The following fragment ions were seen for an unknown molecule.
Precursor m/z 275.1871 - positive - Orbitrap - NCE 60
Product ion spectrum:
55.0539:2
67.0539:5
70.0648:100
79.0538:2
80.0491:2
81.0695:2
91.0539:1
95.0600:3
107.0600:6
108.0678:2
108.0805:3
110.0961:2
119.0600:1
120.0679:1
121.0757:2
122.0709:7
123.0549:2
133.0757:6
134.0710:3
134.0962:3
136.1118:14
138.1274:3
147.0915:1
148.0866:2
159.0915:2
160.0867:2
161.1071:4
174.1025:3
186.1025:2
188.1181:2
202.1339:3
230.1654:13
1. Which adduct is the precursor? [M+H]+
2. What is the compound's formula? C15H22N4O
3. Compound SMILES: N1(c2ccnc(C(N)=O)c2)CCC(C2CCCN2)CC1
